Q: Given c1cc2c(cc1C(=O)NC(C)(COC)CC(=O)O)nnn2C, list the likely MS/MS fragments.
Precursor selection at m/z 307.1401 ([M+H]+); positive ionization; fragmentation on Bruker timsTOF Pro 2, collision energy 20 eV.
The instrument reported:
INTENSE (above 30% of base peak): [160.0512; 275.1146; 307.1404]
MODERATE (5-30%): [113.0604; 132.0450; 177.0777; 178.0629; 289.1307]
CCS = 172.4
